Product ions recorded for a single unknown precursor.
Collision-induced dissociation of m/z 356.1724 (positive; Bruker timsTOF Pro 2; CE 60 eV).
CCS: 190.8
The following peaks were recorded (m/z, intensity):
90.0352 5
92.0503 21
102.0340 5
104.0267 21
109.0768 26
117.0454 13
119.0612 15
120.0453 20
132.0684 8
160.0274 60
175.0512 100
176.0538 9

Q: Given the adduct [M+H]+, what is the neutral mass? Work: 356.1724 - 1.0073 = 355.1651 Da.
Of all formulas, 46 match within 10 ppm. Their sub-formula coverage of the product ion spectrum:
C15H22FN5O4 -1.3 ppm, 97%
C18H21N5O3 +1.9 ppm, 97%
C16H26N3O4P -2.7 ppm, 97%
Candidate C18H21N5O3 preferred (+1.9 ppm, RDBE 11); candidates such as C15H22FN5O4 achieve the same coverage only with more heteroatom kinds.
Interpreting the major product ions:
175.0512 C9H7N2O2+, loss of C9H15N3O
132.0684 C8H8N2+, loss of C10H14N3O3
120.0453 C7H6NO+, loss of C11H16N4O2
119.0612 C7H7N2+, loss of C11H15N3O3
117.0454 C7H5N2+, loss of C11H17N3O3
109.0768 C6H9N2+, loss of C12H13N3O3
92.0503 C6H6N+, loss of C12H16N4O3
Putative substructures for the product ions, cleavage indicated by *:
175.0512 *C(=O)c1n[nH]c2c(OC)cccc12
119.0612 *c1n[nH]c2c(*)cccc12
117.0454 *c1n[nH]c2c(*)cccc12
109.0768 *C(*)c1cnn(C)c1C
It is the C18H21N5O3 compound drawn as COc1cccc2c(C(=O)NC3CCOC3c3cnn(C)c3C)n[nH]c12.
